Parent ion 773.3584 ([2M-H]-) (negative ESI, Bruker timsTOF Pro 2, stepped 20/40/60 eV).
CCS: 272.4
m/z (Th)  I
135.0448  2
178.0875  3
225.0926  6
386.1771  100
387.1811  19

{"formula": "C25H25NO3", "precursor_ion": "C50H49N2O6-", "fragments": "386.1771 C25H24NO3-; 178.0875 C10H12NO2-", "groups": "amide, phenol, benzene ring, morpholine", "smiles": "O=C(CC(c1ccccc1)c1ccccc1)N1CCOC(c2cccc(O)c2)C1"}
